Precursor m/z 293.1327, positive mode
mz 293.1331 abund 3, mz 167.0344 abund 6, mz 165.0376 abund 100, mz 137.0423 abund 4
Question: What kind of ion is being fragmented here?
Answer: [M+H]+
Question: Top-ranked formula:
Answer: C15H20N2O2S
Question: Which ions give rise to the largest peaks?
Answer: 165.0376 C9H9OS+; 137.0423 C8H9S+
Question: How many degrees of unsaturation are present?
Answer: 7
Question: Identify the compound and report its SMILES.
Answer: CSc1ccc(C)c(C(=O)N2CCN(C(C)=O)CC2)c1
Question: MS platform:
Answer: Bruker timsTOF Pro 2
Question: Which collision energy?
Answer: 20 eV
Question: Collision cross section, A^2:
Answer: 171.4
